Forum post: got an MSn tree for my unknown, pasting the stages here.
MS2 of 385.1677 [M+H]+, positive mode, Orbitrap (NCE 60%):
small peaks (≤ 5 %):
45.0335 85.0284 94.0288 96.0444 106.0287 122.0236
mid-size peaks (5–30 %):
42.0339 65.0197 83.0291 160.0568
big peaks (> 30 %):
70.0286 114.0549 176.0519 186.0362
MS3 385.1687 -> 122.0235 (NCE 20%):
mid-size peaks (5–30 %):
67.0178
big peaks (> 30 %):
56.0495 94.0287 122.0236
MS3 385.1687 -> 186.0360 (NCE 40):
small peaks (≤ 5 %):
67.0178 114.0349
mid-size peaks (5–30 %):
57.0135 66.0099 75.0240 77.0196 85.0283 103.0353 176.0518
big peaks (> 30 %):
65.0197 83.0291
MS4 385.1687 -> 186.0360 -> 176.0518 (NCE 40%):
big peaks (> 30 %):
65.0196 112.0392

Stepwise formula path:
C17H23F2N4O4+ -(C11H19F2N3O2)-> C6H4NO2+
C17H23F2N4O4+ -(C9H17N3O2)-> C8H6F2NO2+
Provide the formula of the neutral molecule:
C17H22F2N4O4
Annotated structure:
O=C(c1ccnc(OCC(F)F)c1)N1CCN(C(=O)N2CCOCC2)CC1
